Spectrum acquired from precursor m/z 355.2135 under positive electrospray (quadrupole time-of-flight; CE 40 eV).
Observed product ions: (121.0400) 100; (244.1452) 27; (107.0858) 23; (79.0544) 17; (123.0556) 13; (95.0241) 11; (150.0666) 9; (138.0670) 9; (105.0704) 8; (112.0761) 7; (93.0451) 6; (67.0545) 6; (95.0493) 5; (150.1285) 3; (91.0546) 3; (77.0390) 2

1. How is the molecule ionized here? [M+H]+
2. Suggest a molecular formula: C20H26N4O2
3. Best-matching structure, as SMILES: C=Cn1nccc1C(=O)N1CCC2CCC(NC(=O)C34CC(C3)C4)C1C2
4. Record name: N-[2-(1-ethenyl-1H-pyrazole-5-carbonyl)-2-azabicyclo[3.3.1]nonan-8-yl]bicyclo[1.1.1]pentane-1-carboxamide
